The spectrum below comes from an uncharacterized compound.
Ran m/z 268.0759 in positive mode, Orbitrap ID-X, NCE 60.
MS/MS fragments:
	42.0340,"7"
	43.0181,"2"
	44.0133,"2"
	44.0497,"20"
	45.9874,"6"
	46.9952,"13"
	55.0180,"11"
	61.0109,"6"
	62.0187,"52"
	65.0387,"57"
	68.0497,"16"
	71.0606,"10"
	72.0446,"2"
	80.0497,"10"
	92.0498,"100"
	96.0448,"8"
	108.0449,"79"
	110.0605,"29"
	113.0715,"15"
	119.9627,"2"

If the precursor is [M+H]+, then M = 268.0759 - 1.0073 = 267.0686 Da.
Within 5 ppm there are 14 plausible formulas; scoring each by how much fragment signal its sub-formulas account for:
C8H14FN3O4S -1.1 ppm, 100%
C6H8F3N7O2 -2.0 ppm, 82%
C9H18NO4PS -3.0 ppm, 94%
C11H13N3O3S +3.2 ppm, 100%
Fragment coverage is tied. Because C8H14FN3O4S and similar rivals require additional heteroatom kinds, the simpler C11H13N3O3S is chosen (+3.2 ppm; RDBE 7).
Peak-by-peak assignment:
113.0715 C5H9N2O+, loss of C6H5NO2S
92.0498 C6H6N+, loss of C5H8N2O3S
80.0497 C5H6N+, loss of C6H8N2O3S
71.0606 C3H7N2+, loss of C8H7NO3S
68.0497 C4H6N+, loss of C7H8N2O3S
Candidate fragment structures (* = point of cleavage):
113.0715 *Nc1onc(C)c1C
92.0498 *c1ccc(N)cc1
Result: sulfisoxazole | C11H13N3O3S | Cc1noc(NS(=O)(=O)c2ccc(N)cc2)c1C
What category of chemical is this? Benzenoids > Benzene and substituted derivatives > Benzenesulfonamides
